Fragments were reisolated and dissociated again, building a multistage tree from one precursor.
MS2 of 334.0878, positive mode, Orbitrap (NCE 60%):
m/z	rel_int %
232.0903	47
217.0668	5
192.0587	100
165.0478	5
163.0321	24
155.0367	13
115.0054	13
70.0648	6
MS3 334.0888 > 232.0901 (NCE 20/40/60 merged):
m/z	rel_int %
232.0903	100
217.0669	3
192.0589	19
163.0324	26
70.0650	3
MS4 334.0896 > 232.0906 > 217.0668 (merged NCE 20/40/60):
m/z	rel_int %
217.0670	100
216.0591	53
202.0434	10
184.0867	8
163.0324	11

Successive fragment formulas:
C15H17ClN5S+ -(C3H3ClN2)-> C12H14N3S+ -(CH3)-> C11H11N3S+
Which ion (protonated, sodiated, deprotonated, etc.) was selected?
[M+H]+
Deduce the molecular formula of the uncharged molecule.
C15H16ClN5S
Molecular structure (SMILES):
Cc1sc2ncnc(N3CC(Cn4cc(Cl)cn4)C3)c2c1C
